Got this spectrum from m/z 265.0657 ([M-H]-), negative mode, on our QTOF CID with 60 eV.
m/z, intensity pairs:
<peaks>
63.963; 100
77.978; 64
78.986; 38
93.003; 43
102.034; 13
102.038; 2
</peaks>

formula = C12H14N2O3S
smiles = CC(CS(C)(=O)=O)NC(=O)c1ccc(C#N)cc1
